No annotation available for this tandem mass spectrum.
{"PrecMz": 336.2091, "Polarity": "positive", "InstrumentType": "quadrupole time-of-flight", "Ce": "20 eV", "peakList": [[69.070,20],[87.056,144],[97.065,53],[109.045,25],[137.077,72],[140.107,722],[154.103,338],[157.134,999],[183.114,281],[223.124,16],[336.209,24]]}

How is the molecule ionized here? [M+H]+. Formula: C18H26FN3O2. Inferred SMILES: CC(Cc1ccccc1F)NC(=O)NCCNC(=O)C1CCCC1.
